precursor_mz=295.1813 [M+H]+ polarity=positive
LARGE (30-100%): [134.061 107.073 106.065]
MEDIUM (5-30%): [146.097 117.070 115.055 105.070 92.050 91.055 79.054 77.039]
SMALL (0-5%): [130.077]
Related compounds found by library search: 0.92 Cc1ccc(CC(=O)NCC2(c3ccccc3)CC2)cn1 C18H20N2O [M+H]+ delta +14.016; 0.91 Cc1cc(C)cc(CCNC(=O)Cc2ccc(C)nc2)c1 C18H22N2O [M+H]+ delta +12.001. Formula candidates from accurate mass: C19H22N2O (+2.8 ppm), C17H27O2P (-2.9 ppm), C9H23FN8S (-3.5 ppm), C11H26N4O3S (+5.0 ppm); 14 CHNOPSFCl formulas within 10 ppm. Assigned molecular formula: C19H22N2O. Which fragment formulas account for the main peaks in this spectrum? 134.061 C8H8NO+; 117.070 C9H9+; 107.073 C7H9N+; 106.065 C7H8N+; 92.050 C6H6N+; 91.055 C7H7+; 79.054 C6H7+; 77.039 C6H5+. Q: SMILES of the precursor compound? Cc1ccc(CC(=O)N2CCc3ccccc3C2(C)C)cn1. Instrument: Bruker timsTOF Pro 2. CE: 60 eV. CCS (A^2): 178.1.
